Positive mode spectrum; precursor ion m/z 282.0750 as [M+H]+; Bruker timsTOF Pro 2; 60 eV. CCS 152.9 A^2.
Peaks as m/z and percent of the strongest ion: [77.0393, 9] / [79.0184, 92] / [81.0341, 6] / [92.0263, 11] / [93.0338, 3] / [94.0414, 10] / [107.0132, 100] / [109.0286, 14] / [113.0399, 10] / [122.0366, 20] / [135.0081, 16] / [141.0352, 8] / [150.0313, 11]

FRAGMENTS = 150.0313 C8H6O3+, 135.0081 C7H3O3+, 122.0366 C7H6O2+, 94.0414 C6H6O+
FORMULA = C11H11F4NO3
RDBE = 5
GROUPS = amide, methoxy, benzene ring
SMILES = O(C)c1ccc(OCC(F)(F)C(F)F)c(C(N)=O)c1
